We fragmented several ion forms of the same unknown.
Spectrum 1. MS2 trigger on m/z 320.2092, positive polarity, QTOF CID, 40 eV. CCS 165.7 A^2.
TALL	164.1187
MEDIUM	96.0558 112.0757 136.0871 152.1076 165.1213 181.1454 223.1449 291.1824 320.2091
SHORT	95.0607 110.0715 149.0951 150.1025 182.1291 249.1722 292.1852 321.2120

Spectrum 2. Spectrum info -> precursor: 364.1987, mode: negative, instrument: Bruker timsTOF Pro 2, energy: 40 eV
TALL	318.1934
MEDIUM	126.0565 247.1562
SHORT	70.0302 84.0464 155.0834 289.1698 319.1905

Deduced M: 319.2019 from 320.2092 as [M+H]+; 319.2005 from 364.1987 as [M+HCOO]-.
{"formula": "C16H25N5O2", "fragments": "from the [M+H]+ precursor, 291.1824 C15H23N4O2+; 223.1449 C12H19N2O2+; 181.1454 C9H17N4+; 164.1187 C9H14N3+; 112.0757 C6H10NO+", "smiles": "Cn1nccc1N1CCCC(NC(=O)C2(C)CCC(=O)NC2)C1"}
